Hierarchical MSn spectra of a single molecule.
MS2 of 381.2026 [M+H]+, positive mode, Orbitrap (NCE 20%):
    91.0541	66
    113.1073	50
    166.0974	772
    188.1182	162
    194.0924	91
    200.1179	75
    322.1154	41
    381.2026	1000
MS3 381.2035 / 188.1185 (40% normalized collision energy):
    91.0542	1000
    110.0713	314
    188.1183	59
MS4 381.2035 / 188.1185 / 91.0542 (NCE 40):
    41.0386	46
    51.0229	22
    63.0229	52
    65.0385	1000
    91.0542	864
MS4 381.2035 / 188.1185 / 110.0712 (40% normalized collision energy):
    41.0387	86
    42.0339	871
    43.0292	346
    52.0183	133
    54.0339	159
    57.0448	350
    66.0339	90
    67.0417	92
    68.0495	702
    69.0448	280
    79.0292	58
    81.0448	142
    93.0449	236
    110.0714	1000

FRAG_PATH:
C20H25N6O2+, minus C9H11N3O2 gives C11H14N3+, minus C4H7N3 gives C7H7+
C20H25N6O2+, minus C9H11N3O2 gives C11H14N3+, minus C6H6 gives C5H8N3+
formula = C20H24N6O2
smiles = Cc1cc(NC(=O)Cn2nc3n(c2=O)CCCCC3)n(Cc2ccccc2)n1
